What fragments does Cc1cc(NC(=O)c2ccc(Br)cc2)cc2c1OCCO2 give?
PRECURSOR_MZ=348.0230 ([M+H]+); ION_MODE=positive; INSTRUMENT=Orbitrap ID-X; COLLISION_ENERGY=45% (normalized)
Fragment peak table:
123.044:3[C7H7O2+] 149.060:3[C9H9O2+] 164.071:14[C9H10NO2+] 167.070:7 182.944:100[C7H4BrO+] 330.013:4[C16H13BrNO2+] 348.023:5[C16H15BrNO3+]
